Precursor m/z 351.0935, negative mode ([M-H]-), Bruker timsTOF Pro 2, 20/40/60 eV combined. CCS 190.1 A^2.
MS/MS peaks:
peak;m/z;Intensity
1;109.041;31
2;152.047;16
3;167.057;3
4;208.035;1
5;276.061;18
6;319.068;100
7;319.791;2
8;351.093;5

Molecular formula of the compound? C15H17FN4O3S. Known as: methyl N-[1-({5-[(3-fluorophenyl)methyl]-1,3,4-thiadiazol-2-yl}carbamoyl)-1-methylethyl]carbamate. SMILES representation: COC(=O)NC(C)(C)C(=O)Nc1nnc(Cc2cccc(F)c2)s1.
